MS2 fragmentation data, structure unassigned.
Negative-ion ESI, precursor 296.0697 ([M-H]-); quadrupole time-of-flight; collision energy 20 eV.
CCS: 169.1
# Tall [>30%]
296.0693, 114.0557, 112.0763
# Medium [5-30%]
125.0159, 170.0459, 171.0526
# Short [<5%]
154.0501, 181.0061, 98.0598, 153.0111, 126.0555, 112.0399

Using [M-H]-, the arithmetic 296.0697 + 1.0073 gives 297.0770 Da for M.
Elemental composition C14H16ClNO4 (+0.6 ppm, RDBE 7), picked from 43 formulas within 10 ppm.
Explained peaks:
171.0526 C7H9NO4-, loss of C7H6Cl
170.0459 C7H8NO4-, loss of C7H7Cl
154.0501 C7H8NO3-, loss of C7H7ClO
125.0159 C7H6Cl-, loss of C7H9NO4
114.0557 C5H8NO2-, loss of C9H7ClO2
112.0763 C6H10NO-, loss of C8H5ClO3
Conclusion: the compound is O=C(O)C1CCCN1C(=O)COCc1ccccc1Cl, formula C14H16ClNO4.
